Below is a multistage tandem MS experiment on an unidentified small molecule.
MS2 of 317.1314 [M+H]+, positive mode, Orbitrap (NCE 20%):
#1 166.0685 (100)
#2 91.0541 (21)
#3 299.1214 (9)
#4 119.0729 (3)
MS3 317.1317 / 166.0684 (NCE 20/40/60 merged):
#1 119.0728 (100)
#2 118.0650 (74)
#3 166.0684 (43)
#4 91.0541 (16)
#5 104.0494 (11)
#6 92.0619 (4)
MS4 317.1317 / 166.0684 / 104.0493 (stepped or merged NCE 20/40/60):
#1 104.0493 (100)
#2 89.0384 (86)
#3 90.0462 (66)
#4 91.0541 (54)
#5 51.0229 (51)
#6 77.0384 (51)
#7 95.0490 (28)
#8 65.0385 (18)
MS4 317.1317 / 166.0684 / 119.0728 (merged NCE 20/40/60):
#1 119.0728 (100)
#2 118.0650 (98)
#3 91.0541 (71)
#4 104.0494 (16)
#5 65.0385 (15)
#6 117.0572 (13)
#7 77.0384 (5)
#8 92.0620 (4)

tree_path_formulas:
C17H21N2O2S+, minus C8H9NO2 gives C9H12NS+, minus C2H6S gives C7H6N+
C17H21N2O2S+, minus C8H9NO2 gives C9H12NS+, minus CH3S gives C8H9N+
- Top-ranked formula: C17H20N2O2S
- In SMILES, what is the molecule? CSc1ccc(C(O)CNC(=O)NCc2ccccc2)cc1
